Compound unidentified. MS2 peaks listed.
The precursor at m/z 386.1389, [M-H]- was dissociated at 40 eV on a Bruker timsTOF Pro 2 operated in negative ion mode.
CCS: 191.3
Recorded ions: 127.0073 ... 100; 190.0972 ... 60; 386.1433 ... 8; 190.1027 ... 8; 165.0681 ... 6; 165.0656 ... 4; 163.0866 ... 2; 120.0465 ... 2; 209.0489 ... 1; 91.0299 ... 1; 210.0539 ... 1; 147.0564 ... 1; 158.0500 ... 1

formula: C19H22ClN5O2
smiles: CN(C)c1ccnc(C(=O)N2CCCC(C(=O)Nc3ccc(Cl)cn3)C2)c1
